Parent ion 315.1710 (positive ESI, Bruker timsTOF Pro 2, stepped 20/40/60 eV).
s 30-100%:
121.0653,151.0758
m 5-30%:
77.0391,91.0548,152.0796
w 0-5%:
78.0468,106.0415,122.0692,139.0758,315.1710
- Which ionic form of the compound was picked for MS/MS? [M+H]+
- Chemical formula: C18H22N2O3
- Best-matching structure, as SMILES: COc1ccc(CNC(=O)NCCc2ccccc2)c(OC)c1
